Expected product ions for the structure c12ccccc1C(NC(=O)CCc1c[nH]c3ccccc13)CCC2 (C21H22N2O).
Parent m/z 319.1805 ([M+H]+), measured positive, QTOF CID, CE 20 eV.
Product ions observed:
>30% at m/z 130.065 [C9H8N+] 131.086 [C10H11+] 172.076 [C11H10NO+] 189.103 [C11H13N2O+].
CCS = 177.0
